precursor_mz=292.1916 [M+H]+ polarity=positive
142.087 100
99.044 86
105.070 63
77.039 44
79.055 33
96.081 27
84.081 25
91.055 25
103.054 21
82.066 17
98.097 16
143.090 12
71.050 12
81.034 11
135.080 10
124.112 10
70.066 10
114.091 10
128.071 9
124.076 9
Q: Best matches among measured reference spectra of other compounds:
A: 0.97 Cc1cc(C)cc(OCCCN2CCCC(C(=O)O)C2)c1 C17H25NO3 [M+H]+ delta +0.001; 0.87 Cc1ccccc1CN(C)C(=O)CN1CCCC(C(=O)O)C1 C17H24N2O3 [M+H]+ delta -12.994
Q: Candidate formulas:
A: C17H25NO3 (+3.0 ppm), C15H27F2NS (+3.8 ppm), C11H26N5O2P (+6.6 ppm), C14H29NO3S (-8.6 ppm); 10 CHNOPSFCl formulas within 10 ppm
Q: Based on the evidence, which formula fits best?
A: C17H25NO3
Q: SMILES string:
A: Cc1ccc(OCCCN2CCCC(C(=O)O)C2)cc1C
Q: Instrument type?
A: Bruker timsTOF Pro 2
Q: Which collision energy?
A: 60 eV
Q: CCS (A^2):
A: 170.8
